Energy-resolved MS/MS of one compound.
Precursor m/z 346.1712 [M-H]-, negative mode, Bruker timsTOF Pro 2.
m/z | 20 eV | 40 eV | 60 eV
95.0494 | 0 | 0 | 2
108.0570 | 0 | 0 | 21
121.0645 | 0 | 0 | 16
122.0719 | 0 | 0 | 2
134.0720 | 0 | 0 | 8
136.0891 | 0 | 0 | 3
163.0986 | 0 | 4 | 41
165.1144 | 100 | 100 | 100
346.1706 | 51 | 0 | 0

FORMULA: C17H25N5OS
SMILES: Cc1nc(C2CCN(C(=O)Cc3csc(C(C)(C)C)n3)CC2)n[nH]1
